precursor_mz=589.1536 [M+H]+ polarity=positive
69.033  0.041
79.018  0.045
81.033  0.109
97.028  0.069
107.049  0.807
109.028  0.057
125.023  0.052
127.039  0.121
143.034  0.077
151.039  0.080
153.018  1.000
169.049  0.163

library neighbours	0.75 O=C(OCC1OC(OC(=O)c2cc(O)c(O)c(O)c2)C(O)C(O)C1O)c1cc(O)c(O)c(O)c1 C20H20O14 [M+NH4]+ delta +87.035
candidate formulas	C20H29F5O14 (-2.4 ppm), C28H28O14 (-2.7 ppm), C39H25O4P (-4.6 ppm); 439 CHNOPSFCl formulas within 5 ppm
formula	C28H28O14
fragments	169.049 C8H9O4+; 153.018 C7H5O4+; 127.039 C6H7O3+; 107.049 C7H7O+; 81.033 C5H5O+
smiles	c1(OC2OC(COC(=O)c3cc(O)c(O)c(O)c3)C(O)C(O)C2O)cc(O)c(C(=O)CCc2ccc(O)cc2)c(O)c1
instrument	Orbitrap ID-X
collision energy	NCE 60%
